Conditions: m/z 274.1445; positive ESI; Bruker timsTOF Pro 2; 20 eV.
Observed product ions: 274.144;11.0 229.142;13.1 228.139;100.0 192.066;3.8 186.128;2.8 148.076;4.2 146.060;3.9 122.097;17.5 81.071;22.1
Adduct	[M+H]+
Formula	C16H19NO3
Fragments	228.139 C15H18NO+; 148.076 C9H10NO+; 146.060 C9H8NO+; 122.097 C8H12N+; 81.071 C6H9+
Smiles	CC(C(=O)O)c1cccc(NC(=O)CC2C=CCC2)c1
